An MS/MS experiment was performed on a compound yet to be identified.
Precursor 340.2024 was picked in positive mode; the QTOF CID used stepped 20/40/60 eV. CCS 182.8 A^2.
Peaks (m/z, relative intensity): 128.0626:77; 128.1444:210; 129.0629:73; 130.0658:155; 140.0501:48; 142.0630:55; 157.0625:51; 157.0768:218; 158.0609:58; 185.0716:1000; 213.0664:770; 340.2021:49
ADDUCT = [M+H]+
FORMULA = C20H25N3O2
SMILES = CC1CC1CN(C(=O)Cn1nc(-c2ccccc2)ccc1=O)C(C)C
